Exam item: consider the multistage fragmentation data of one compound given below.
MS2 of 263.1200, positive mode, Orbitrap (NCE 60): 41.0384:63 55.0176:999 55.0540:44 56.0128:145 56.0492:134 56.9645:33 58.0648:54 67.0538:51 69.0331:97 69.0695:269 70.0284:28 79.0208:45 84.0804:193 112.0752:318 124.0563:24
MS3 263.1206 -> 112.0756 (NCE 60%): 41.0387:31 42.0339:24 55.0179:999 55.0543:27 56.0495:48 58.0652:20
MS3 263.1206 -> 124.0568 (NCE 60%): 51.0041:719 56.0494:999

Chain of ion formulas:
C11H17F2N2O3+ -(C5H7F2NO2)-> C6H10NO+
C11H17F2N2O3+ -(C7H9NO2)-> C4H8F2NO+
{"adduct": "[M+H]+", "formula": "C11H16F2N2O3", "smiles": "CC1(C(=O)N2CC(OC(F)F)C2)CCC(=O)NC1"}
